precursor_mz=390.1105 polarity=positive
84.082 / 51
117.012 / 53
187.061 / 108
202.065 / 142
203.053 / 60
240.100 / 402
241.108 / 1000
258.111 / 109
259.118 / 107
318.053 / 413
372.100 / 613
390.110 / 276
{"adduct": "[M+H]+", "candidate_formulas": "C12H22Cl2FN5O4 (-0.2 ppm), C16H18F3N3O3S (+2.9 ppm), C11H22ClF5N3O2P (-6.7 ppm), C15H17F6NO4 (-7.6 ppm), C13H20ClF4N5S (-8.2 ppm); 149 CHNOPSFCl formulas within 10 ppm", "formula": "C16H18F3N3O3S", "fragments": "372.100 C16H17F3N3O2S+, 318.053 C12H11F3N3O2S+, 240.100 C13H13F3N+", "smiles": "CC1(C)CN(S(=O)(=O)c2c[nH]cn2)CC(c2cccc(C(F)(F)F)c2)O1", "instrument": "Bruker timsTOF Pro 2", "collision_energy": "20 eV", "ccs": "183.7"}
